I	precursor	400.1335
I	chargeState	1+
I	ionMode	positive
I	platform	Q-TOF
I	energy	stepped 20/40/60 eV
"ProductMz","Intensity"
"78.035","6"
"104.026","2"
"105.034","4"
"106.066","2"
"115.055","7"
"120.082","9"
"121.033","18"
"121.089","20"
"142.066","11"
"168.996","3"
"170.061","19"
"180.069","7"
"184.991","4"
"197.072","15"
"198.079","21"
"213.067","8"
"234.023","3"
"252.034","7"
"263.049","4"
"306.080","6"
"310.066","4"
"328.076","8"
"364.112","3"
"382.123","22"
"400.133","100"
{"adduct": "[M+H]+", "candidate_formulas": "C13H18F5N7S (-0.6 ppm), C20H21N3O4S (+2.4 ppm), C14H26FN3O5S2 (-8.9 ppm); 147 CHNOPSFCl formulas within 10 ppm", "formula": "C20H21N3O4S", "fragments": "382.123 C20H20N3O3S+; 197.072 C12H9N2O+; 121.089 C8H11N+", "groups": "amide; alcohol; sulfonamide; benzene ring; pyridine; pyrrolidine", "smiles": "O=C(Nc1ccccn1)c1cccc(S(=O)(=O)N2CC3CC4CC3C2C4O)c1"}
